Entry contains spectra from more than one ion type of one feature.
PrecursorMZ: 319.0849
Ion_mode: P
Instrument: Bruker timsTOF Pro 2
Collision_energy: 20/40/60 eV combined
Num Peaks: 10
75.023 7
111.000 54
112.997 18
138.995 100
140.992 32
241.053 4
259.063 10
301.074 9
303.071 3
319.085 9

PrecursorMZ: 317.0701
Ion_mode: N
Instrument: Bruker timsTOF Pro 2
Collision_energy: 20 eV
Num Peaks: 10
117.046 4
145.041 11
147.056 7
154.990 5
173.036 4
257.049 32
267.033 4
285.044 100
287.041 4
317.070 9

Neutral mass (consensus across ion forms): 318.0776 from 319.0849 as [M+H]+, 318.0774 from 317.0701 as [M-H]-
{"formula": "C16H15ClN2O3", "fragments": "from the [M-H]- precursor, 285.044 C15H10ClN2O2-, 267.033 C15H8ClN2O-, 257.049 C14H10ClN2O-, 147.056 C8H7N2O-, 145.041 C8H5N2O-", "smiles": "COC(=O)CNc1ccccc1NC(=O)c1ccc(Cl)cc1"}
